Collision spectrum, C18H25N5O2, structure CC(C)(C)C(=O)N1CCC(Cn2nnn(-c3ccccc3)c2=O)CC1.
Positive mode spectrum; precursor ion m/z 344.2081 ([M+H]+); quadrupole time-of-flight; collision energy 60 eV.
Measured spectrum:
peak_mz|abundance|ion
141.103|0.30|
98.097|1.00|C6H12N+
96.081|0.16|C6H10N+
94.066|0.07|C6H8N+
81.070|0.07|C6H9+
79.055|0.09|C6H7+
77.040|0.07|C6H5+
69.071|0.05|C5H9+
